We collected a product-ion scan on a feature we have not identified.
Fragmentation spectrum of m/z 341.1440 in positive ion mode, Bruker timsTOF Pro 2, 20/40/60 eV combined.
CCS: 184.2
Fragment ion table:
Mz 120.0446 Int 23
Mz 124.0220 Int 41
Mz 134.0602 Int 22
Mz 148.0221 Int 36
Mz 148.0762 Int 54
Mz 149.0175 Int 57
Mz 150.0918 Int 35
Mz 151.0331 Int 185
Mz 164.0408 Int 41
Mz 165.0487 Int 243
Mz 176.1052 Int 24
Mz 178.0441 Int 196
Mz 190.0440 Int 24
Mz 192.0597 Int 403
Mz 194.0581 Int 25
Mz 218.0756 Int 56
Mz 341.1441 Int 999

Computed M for [M+H]+: 341.1440 - 1.0073 = 340.1367
Accurate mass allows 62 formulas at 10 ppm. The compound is C18H20N4OS (+2.8 ppm, 11 rings plus double bonds).
Fragment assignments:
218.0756 C11H12N3S+, loss of C7H9NO
192.0597 C9H10N3S+, loss of C9H11NO
178.0441 C8H8N3S+, loss of C10H13NO
151.0331 C7H7N2S+, loss of C11H14N2O
150.0918 C9H12NO+, loss of C9H9N3S
149.0175 C7H5N2S+, loss of C11H16N2O
148.0762 C9H10NO+, loss of C9H11N3S
Substructures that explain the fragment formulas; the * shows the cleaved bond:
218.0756 *CCN(CC*)c1ncnc2c(C)csc12
151.0331 *c1ncnc2c(C)csc12
149.0175 *c1ncnc2c(C)csc12
Compound: COc1cccc(N2CCN(c3ncnc4c(C)csc34)CC2)c1; Formula: C18H20N4OS
